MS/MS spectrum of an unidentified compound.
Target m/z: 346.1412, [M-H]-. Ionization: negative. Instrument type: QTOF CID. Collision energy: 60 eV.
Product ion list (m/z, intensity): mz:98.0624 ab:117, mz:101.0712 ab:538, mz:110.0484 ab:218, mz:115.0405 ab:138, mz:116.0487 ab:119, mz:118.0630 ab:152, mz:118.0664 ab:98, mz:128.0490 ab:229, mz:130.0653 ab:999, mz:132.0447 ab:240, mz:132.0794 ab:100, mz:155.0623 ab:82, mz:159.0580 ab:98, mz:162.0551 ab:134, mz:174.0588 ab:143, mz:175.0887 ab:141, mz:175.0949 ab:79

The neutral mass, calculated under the [M-H]- assumption, is 346.1412 + 1.0073 = 347.1485 Da.
61 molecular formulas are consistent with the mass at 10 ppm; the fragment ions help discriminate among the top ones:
C10H21N9O3S -1.0 ppm, 98%
C17H21N3O5 +1.0 ppm, 98%
C14H22FN3O6 -2.3 ppm, 98%
C11H22N7O4P +4.0 ppm, 98%
C10H18FN9O4 +5.5 ppm, 98%
Tie-break: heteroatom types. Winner C17H21N3O5 (+1.0 ppm, RDBE 9); runner-up C10H21N9O3S needs more element kinds.
With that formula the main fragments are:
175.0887 C10H11N2O-, loss of C7H9NO4
174.0588 C10H8NO2-, loss of C7H12N2O3
162.0551 C9H8NO2-, loss of C8H12N2O3
132.0447 C8H6NO-, loss of C9H14N2O4
130.0653 C9H8N-, loss of C8H12N2O5
118.0664 C8H8N-, loss of C9H12N2O5
110.0484 C5H6N2O-, loss of C12H14NO4
101.0712 C4H9N2O-, loss of C13H11NO4
98.0624 C5H8NO-, loss of C12H12N2O4
Substructures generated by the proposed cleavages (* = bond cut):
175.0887 *NC1CCc2cc(*)ccc2NC1=O
162.0551 *CCc1cc(C(=O)O)ccc1N*
101.0712 *NC(=O)C(C)(C)N*
98.0624 *C(C)(C)NC(C)=O
The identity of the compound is C1(NC(=O)C(C)(C)NC(C)=O)CCc2cc(C(=O)O)ccc2NC1=O, formula C17H21N3O5.
